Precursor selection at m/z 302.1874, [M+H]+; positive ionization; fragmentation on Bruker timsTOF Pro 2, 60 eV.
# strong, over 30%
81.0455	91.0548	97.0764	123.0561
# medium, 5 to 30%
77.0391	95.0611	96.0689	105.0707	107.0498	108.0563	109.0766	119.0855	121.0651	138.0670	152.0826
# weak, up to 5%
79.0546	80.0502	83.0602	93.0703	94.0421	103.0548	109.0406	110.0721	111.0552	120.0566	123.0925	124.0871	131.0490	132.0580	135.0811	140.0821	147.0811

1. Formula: C17H23N3O2
2. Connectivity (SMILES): c1cccc(OC)c1C(C)(C)CNC(=O)c1cc(C)nn1C
